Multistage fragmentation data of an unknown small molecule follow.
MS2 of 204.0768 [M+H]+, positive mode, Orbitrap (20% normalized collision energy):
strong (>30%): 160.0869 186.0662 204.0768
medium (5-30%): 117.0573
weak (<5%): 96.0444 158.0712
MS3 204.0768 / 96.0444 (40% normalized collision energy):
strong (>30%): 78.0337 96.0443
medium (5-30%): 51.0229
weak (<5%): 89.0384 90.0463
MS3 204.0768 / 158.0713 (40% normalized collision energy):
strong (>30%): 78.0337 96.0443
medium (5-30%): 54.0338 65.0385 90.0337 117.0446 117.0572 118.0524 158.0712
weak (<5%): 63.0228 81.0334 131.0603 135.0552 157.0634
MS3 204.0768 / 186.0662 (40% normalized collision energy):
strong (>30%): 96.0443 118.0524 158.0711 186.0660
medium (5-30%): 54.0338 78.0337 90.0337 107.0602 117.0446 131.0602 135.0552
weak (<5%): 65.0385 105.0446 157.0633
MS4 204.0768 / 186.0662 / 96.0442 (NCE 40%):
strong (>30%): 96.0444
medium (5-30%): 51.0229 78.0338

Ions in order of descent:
C10H10N3O2+, minus CH2O2 gives C9H8N3+
C10H10N3O2+, minus H2O gives C10H8N3O+
1. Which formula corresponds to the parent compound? C10H9N3O2
2. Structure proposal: Cc1cc(C(=O)O)nn1-c1ccccn1
